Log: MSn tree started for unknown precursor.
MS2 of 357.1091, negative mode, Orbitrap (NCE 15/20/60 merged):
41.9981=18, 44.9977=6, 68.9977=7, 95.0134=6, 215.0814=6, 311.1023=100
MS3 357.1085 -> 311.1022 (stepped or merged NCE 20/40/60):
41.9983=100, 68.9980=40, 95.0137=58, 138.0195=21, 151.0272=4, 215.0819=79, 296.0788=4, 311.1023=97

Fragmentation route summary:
C18H17N2O6- -(CH2O2)-> C17H15N2O4-
Which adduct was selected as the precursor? [M+HCOO]-. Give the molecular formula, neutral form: C17H16N2O4. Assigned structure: COc1ccc2[nH]cc(CCNC(=O)c3cc(=O)cco3)c2c1. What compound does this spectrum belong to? Piromelatine.
